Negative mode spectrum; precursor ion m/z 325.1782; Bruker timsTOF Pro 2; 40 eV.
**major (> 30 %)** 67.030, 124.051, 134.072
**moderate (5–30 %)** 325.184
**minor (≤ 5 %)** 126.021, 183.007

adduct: [M-H]-
neutral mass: 326.1855
formula: C17H22N6O
groups: amide, piperidine, pyrazole, pyrimidine
name: 1-[1-(2-cyclopropylpyrimidin-4-yl)piperidin-3-yl]-N-methyl-1H-pyrazole-3-carboxamide
smiles: CNC(=O)c1ccn(C2CCCN(c3ccnc(C4CC4)n3)C2)n1
